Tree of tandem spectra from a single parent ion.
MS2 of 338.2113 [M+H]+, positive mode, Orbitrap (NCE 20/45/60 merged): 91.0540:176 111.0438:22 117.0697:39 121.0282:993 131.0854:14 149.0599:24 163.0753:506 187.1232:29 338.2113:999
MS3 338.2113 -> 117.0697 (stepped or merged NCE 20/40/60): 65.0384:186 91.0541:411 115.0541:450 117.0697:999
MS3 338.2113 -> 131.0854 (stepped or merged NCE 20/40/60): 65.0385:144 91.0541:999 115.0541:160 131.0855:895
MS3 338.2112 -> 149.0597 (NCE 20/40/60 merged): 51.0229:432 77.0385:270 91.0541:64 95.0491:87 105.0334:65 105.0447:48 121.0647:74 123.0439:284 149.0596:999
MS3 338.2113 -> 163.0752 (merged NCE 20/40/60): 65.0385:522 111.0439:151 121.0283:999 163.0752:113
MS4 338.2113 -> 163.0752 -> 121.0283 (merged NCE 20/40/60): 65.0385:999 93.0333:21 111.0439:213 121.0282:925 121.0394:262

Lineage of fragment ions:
C22H28NO2+ -(C13H19NO2)-> C9H9+
C22H28NO2+ -(C12H17NO2)-> C10H11+
C22H28NO2+ -(C13H19N)-> C9H9O2+
C22H28NO2+ -(C12H17N)-> C10H11O2+ -(C3H6)-> C7H5O2+
{"formula": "C22H27NO2", "smiles": "CCCOc1ccc(C(=O)N2CCC(Cc3ccccc3)CC2)cc1"}
